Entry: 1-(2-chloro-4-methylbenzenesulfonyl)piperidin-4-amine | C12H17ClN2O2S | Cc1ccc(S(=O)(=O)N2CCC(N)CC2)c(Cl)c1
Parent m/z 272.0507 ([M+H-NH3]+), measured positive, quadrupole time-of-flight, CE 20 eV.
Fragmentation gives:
272.052 (33) C12H15ClNO2S+
218.009 (5)
218.004 (34) C8H9ClNO2S+
189.973 (3) C6H5ClNO2S+
189.012 (2)
188.978 (100) C7H6ClO2S+
153.022 (3)
141.011 (3)
89.040 (9) C7H5+
CCS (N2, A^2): 151.1
